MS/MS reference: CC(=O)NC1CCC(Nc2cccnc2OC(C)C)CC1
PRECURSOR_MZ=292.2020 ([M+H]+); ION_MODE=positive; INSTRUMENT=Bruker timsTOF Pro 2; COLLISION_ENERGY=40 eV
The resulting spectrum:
'77.0397': 22
'79.0554': 218
'81.0709': 999
'93.0453': 271
'98.0970': 475
'111.0559': 933
'140.1076': 496
